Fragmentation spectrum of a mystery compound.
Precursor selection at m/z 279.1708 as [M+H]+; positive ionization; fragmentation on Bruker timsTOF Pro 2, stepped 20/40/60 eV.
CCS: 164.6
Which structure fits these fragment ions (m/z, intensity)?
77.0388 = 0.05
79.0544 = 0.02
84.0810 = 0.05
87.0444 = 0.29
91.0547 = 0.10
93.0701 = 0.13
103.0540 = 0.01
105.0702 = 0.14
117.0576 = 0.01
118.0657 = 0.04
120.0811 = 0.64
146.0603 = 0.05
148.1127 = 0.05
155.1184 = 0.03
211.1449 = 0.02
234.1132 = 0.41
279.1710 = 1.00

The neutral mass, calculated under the [M+H]+ assumption, is 279.1708 - 1.0073 = 278.1635 Da.
10 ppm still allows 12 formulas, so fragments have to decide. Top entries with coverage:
C15H22N2O3 +1.7 ppm, 99%
C13H24F2N2S +2.5 ppm, 30%
C13H19FN6 -7.2 ppm, 61%
C13H19FN6 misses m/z 87.0444; C15H22N2O3 gets it as C4H7O2+.
Formula C15H22N2O3 matches the most product ion signal (+1.7 ppm, 6 rings plus double bonds).
Assign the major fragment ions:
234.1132 C13H16NO3+, loss of dimethylamine or ethylamine (C2H7N)
148.1127 C10H14N+, loss of C5H9NO3
146.0603 C9H8NO+, loss of C6H15NO2
120.0811 C8H10N+, loss of C7H13NO3
105.0702 C8H9+, loss of C7H14N2O3
93.0701 C7H9+, loss of C8H14N2O3
91.0547 C7H7+, loss of C8H16N2O3; benzyl/tropylium
87.0444 C4H7O2+, loss of C11H16N2O
84.0810 C5H10N+, loss of C10H13NO3
Fragments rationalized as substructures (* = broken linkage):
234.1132 *Cc1ccccc1CNC(=O)C1COCCO1
148.1127 *Cc1ccccc1CN(C)C
146.0603 *Cc1ccccc1CNC(*)=O
105.0702 *Cc1ccccc1C*
All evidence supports C15H22N2O3 with the connectivity CN(C)Cc1ccccc1CNC(=O)C1COCCO1.
